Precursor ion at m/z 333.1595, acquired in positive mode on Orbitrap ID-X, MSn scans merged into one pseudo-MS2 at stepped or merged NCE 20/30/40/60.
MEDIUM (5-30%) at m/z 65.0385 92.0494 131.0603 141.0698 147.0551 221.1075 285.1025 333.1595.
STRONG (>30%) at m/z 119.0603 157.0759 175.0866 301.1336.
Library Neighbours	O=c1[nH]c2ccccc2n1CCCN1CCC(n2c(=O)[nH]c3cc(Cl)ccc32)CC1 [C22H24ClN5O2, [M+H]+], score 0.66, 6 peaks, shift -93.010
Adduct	[M+H]+
Candidate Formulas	C21H20N2O2 (-0.8 ppm), C13H24N4O4S (+1.2 ppm), C15H25ClF4O (-2.4 ppm), C14H20N8S (-2.8 ppm), C8H19F3N8O3 (-3.0 ppm); 24 CHNOPSFCl formulas within 5 ppm
Formula	C21H20N2O2
Rdbe	13
Groups	methoxy, benzene ring, imidazole
Smiles	c1ccc2c(OCCn3c(COC)nc4ccccc43)cccc2c1
Name	2-(methoxymethyl)-1-[2-(1-naphthyloxy)ethyl]-1H-benzimidazole
